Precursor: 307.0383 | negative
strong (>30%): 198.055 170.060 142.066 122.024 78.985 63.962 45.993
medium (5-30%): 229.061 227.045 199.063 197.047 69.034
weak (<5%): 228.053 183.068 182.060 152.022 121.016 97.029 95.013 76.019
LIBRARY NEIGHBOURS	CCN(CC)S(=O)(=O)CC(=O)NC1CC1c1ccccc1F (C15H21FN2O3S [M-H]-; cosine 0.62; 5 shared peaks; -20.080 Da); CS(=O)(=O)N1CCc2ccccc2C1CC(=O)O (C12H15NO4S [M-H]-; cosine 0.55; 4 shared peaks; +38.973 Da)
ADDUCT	[M-H]-
CANDIDATE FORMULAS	C16H17ClS2 (-1.4 ppm), C16H9ClN4O (-3.0 ppm), C13H12N2O5S (-3.6 ppm), C9H14ClN4O4P (+4.7 ppm), C8H16Cl2F2N4S (+4.9 ppm); 40 CHNOPSFCl formulas within 5 ppm
FORMULA	C13H12N2O5S
RDBE	9
CLASS	Benzenoids > Benzene and substituted derivatives > Diphenylethers
SMILES	CS(=O)(=O)Nc1ccc([N+](=O)[O-])cc1Oc1ccccc1
NAME	nimesulide
INSTRUMENT	Orbitrap ID-X
COLLISION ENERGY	NCE 60%
